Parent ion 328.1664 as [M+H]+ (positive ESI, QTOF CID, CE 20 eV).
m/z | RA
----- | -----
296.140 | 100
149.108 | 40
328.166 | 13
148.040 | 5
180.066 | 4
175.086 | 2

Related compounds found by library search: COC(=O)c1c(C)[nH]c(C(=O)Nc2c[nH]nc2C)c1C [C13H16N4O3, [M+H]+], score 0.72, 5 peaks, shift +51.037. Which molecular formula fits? C18H21N3O3. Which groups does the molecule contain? ester, amide, methoxy, pyridine, pyrrolidine. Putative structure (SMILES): COC(=O)c1c(C)[nH]c(C(=O)N2CCCC2c2cccnc2)c1C.
